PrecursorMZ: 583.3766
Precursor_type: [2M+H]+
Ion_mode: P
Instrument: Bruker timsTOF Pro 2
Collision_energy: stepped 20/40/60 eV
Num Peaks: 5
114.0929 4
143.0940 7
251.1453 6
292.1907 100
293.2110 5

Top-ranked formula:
C17H25NO3
Assign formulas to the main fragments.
292.1907 C17H26NO3+, 143.0940 C7H13NO2+, 114.0929 C6H12NO+
Candidate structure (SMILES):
Cc1ccc(C(C)C)cc1OCC(=O)N1CC(C)(CO)C1
